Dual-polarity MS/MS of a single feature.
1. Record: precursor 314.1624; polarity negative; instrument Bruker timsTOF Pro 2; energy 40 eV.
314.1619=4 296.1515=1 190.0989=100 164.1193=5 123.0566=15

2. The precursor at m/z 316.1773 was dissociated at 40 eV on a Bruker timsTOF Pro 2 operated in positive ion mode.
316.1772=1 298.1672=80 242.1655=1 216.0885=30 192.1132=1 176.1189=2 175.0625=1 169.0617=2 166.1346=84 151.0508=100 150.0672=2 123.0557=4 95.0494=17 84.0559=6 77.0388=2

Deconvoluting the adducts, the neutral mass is 315.1697 from 314.1624 as [M-H]-, 315.1700 from 316.1773 as [M+H]+.
Q: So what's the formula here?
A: C16H21N5O2
Q: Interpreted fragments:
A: from the [M+H]+ precursor, 298.1672 C16H20N5O+, 216.0885 C10H10N5O+, 166.1346 C9H16N3+, 151.0508 C7H7N2O2+, 84.0559 C3H6N3+
Q: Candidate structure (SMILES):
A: Cc1n[nH]c(=O)c(C(=O)Nc2cc(C3CCCCC3)[nH]n2)c1C
